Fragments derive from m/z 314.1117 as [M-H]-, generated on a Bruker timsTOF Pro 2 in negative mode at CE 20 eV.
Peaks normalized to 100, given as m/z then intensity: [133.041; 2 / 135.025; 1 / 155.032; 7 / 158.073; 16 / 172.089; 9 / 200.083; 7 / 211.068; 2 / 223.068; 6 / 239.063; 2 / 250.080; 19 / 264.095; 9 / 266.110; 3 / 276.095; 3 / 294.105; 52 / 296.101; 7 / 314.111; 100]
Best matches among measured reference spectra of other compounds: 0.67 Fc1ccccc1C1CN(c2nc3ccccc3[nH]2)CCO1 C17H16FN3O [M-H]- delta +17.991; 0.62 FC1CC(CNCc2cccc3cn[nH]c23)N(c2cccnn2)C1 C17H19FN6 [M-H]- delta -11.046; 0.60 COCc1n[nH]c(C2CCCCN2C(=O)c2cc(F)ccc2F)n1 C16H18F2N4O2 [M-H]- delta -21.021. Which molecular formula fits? C17H15F2N3O. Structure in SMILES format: Fc1ccc(C2CN(c3nc4ccccc4[nH]3)CCO2)c(F)c1.
